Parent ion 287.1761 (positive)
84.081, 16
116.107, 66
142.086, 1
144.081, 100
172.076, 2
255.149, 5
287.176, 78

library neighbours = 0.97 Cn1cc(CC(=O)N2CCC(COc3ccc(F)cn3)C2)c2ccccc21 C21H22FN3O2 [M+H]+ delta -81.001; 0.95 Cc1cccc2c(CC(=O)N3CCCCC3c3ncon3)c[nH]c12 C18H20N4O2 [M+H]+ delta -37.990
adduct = [M+H]+
formula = C17H22N2O2
fragments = 255.149 C16H19N2O+; 144.081 C10H10N+; 116.107 C6H14NO+; 84.081 C5H10N+
rdbe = 8
smiles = COC1CCCN(C(=O)Cc2cn(C)c3ccccc23)C1
instrument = Bruker timsTOF Pro 2
collision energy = 20 eV
ccs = 166.9
